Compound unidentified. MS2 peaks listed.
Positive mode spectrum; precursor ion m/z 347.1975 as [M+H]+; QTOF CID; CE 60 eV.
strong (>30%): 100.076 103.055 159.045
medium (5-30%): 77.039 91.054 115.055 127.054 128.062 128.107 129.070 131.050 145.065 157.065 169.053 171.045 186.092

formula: C19H26N2O4
smiles: CCOCc1c(C(=O)NC(C)CN2CCOCC2)oc2ccccc12
